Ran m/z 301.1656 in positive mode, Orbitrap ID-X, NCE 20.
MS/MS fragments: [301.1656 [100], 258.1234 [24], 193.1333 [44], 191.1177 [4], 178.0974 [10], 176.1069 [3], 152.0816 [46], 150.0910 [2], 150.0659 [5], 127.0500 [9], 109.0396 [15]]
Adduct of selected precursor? [M+H]+. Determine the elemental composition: C16H20N4O2. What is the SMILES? COc1cccc(N2CCN(C(=O)c3[nH]ncc3C)CC2)c1.
